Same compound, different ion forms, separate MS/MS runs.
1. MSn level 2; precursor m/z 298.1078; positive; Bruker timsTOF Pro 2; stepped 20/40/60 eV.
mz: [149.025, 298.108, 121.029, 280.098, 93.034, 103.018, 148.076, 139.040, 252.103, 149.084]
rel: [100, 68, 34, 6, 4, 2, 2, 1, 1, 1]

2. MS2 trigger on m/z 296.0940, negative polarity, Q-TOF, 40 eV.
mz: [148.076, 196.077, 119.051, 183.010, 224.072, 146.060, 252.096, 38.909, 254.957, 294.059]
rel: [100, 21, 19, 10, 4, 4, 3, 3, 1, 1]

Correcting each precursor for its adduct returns 297.1005 from 298.1078 as [M+H]+; 297.1013 from 296.0940 as [M-H]-.
- Formula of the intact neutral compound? C17H15NO4
- Interpreted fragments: from the [M-H]- precursor, 224.072 C14H10NO2-; 196.077 C13H10NO-; 148.076 C9H10NO-; 119.051 C8H7O-
- Top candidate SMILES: Cc1ccc2c(c1)OCCN2C(=O)c1cccc(C(=O)O)c1
